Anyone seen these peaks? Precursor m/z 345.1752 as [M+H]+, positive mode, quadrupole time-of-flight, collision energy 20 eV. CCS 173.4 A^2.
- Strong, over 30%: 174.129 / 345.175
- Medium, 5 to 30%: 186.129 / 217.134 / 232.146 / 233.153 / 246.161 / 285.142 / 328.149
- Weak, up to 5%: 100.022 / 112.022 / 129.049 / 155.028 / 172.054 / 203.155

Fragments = 246.161 C14H20N3O+, 217.134 C13H17N2O+, 174.129 C12H16N+
Formula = C18H24N4OS
Smiles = Cc1ncsc1CNC(=O)NC(C)c1cccc(N2CCCC2)c1
Name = 3-[(4-methyl-1,3-thiazol-5-yl)methyl]-1-{1-[3-(pyrrolidin-1-yl)phenyl]ethyl}urea
